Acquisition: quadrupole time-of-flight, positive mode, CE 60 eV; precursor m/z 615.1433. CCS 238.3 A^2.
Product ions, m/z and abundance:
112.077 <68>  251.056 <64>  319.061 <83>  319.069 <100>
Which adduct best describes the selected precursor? [2M+Na]+
What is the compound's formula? C14H11F3N2O2
What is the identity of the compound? 8-[3-(difluoromethoxy)azetidine-1-carbonyl]-6-fluoroquinoline
Putative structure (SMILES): O=C(c1cc(F)cc2cccnc12)N1CC(OC(F)F)C1
